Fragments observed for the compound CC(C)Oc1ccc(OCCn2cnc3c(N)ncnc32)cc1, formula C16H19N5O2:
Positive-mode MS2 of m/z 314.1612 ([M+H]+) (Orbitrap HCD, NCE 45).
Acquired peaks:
masses = [81.070, 135.054, 136.062, 137.060, 148.062, 162.077, 163.085, 272.114];
heights = [3, 100, 24, 5, 5, 18, 42, 13];
label = ["C6H9+", "C5H5N5+", "C5H6N5+", "C8H9O2+", "C6H6N5+", "C7H8N5+", "C7H9N5+", "C13H14N5O2+"]
